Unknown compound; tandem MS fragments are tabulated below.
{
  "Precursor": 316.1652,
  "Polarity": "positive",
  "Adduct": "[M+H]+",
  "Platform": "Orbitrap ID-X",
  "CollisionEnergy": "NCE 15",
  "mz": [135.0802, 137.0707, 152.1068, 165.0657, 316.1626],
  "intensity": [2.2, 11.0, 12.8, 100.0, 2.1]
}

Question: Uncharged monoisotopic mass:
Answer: 315.1583
Question: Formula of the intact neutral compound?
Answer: C17H21N3O3
Question: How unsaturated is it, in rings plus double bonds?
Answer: 9
Question: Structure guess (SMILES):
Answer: COc1ccccc1CCNC(=O)C(C)n1nc(C)ccc1=O
